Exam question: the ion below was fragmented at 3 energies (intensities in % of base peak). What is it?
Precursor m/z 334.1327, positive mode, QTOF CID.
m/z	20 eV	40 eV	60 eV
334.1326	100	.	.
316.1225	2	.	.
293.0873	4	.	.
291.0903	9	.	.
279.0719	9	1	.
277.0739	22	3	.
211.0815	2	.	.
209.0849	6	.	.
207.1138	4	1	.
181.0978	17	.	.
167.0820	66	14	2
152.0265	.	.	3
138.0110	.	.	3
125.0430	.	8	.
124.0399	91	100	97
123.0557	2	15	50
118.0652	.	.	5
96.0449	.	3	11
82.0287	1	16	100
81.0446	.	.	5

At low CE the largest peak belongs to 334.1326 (C17H21ClN3O2+); by high CE, 82.0287 (C4H4NO+) is largest.
Which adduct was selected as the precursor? [M+H]+. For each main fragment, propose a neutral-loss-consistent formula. 277.0739 C14H14ClN2O2+; 181.0978 C9H13N2O2+; 167.0820 C8H11N2O2+; 124.0399 C6H6NO2+; 123.0557 C6H7N2O+; 96.0449 C5H6NO+; 82.0287 C4H4NO+. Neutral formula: C17H20ClN3O2. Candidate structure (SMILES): Cc1nc(C(=O)N2CCN(c3cccc(Cl)c3)CC2C)c(C)o1.
